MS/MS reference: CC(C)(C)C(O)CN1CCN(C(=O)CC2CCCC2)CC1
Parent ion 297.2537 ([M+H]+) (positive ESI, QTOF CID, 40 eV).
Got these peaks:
70.065,"3" "C4H8N+"; 83.086,"43" "C6H11+"; 84.068,"5" "C4H8N2+"; 84.081,"5" "C5H10N+";
87.092,"2" "C4H11N2+"; 99.092,"92" "C5H11N2+"; 111.081,"4" "C7H11O+"; 112.076,"2" "C6H10NO+";
113.108,"54" "C6H13N2+"; 144.139,"4" "C8H18NO+"; 154.124,"14" "C9H16NO+"; 169.171,"33" "C10H21N2+";
180.139,"31" "C11H18NO+"; 185.165,"3" "C10H21N2O+"; 187.181,"100" "C10H23N2O+"; 209.166,"11" "C12H21N2O+";
223.181,"5" "C13H23N2O+"; 254.212,"19" "C15H28NO2+"; 297.254,"4" "C17H33N2O2+"
